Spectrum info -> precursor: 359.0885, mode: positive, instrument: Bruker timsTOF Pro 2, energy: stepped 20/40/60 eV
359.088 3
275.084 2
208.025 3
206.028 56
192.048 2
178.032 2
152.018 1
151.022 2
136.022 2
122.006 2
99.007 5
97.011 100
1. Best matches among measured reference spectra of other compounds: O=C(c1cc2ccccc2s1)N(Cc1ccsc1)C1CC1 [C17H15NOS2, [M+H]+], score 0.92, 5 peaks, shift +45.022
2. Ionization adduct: [M+H]+
3. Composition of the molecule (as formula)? C18H18N2O2S2
4. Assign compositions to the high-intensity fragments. 206.028 C10H8NO2S+, 97.011 C5H5S+
5. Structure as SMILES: C=CCN(Cc1cccs1)C(=O)c1ccc2c(c1)NC(=O)CCS2
